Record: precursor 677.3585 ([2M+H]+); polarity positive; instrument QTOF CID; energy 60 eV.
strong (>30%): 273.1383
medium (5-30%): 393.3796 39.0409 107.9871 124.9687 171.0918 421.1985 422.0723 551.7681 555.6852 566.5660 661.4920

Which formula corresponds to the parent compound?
C19H22N4O2
Structure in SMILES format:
COc1ccccc1C1(C(=O)N2CCCC2c2ccc(N)nn2)CC1
